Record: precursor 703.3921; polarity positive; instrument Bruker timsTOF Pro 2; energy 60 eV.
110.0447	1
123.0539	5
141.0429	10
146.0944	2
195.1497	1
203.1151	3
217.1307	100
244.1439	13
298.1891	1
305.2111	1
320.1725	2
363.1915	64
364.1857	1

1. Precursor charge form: [2M+Na]+
2. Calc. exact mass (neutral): 340.2012
3. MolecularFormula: C18H24N6O
4. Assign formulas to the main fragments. 363.1915 C18H24N6NaO+; 217.1307 C11H18N2NaO+; 141.0429 C7H6N2Na+; 123.0539 C4H8N2NaO+
5. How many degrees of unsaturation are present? 10
6. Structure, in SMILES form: CC(NC(=O)NCCC1=CCCCC1)c1nnnn1-c1ccccc1
7. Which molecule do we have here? 1-[2-(cyclohex-1-en-1-yl)ethyl]-3-[1-(1-phenyl-1H-1,2,3,4-tetrazol-5-yl)ethyl]urea
